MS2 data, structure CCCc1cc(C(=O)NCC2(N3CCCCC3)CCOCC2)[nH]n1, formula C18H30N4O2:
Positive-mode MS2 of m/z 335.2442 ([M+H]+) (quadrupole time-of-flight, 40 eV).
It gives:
strong (> 30 %): 137.0717 [C7H9N2O+]. medium (5–30 %): 86.0966 [C5H12N+] / 97.0652 [C6H9O+] / 154.0984 [C7H12N3O+]. weak (≤ 5 %): 96.0809 [C6H10N+] / 220.1453 [C12H18N3O+] / 250.1555 [C13H20N3O2+].
CCS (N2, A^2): 185.6
